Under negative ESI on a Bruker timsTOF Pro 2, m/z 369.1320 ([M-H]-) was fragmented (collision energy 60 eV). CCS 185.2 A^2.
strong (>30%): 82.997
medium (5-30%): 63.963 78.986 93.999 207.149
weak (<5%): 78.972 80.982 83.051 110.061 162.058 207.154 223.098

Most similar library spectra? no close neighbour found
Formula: C17H26N2O3S2
Fragment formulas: 207.149 C12H19N2O-, 162.058 C6H12NO2S-, 82.997 C4H3S-, 78.986 CH3O2S-, 63.963 O2S-
Q: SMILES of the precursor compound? CS(=O)(=O)N1CCCC(C(=O)NC(c2cccs2)C2CCCC2)C1
